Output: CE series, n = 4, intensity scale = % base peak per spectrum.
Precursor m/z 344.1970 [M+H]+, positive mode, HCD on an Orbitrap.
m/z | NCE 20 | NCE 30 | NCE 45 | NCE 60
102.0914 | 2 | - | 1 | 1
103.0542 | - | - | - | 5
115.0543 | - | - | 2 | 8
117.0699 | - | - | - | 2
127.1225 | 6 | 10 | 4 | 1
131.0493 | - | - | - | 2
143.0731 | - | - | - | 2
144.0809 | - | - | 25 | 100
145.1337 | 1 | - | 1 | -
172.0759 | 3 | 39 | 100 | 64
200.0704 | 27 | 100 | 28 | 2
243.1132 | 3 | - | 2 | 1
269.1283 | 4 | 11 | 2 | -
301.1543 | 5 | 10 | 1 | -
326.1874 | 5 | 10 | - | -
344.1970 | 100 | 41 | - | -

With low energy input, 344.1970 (C19H26N3O3+) is the prominent product ion; with high energy input, 144.0809 (C10H10N+) is.
{"fragments": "326.1874 C19H24N3O2+, 269.1283 C16H17N2O2+, 200.0704 C12H10NO2+, 172.0759 C11H10NO+, 144.0809 C10H10N+, 127.1225 C7H15N2+", "formula": "C19H25N3O3", "smiles": "Cc1c(C(=O)N2CCN(CC(C)O)CC2)c2ccccc2n(C)c1=O"}
